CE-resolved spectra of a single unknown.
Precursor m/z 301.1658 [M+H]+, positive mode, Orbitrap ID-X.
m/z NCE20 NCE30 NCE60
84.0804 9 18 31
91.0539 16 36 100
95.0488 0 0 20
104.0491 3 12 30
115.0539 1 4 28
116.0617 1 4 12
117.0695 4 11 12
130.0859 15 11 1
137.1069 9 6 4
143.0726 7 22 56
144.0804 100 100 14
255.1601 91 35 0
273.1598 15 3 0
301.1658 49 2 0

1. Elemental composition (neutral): C16H20N4O2
2. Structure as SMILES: O=C(O)C1CCCCN1Cc1cn(Cc2ccccc2)nn1
